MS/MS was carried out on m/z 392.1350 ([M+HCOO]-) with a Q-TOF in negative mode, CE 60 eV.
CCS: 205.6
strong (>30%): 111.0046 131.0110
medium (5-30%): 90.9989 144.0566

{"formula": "C17H16F3N5", "fragments": "144.0566 C8H6N3-; 131.0110 C6H2F3-; 111.0046 C6HF2-", "smiles": "CN(C)c1ncn(-c2cccc(NCc3cc(F)c(F)c(F)c3)c2)n1", "name": "N,N-dimethyl-1-(3-{[(3,4,5-trifluorophenyl)methyl]amino}phenyl)-1H-1,2,4-triazol-3-amine"}
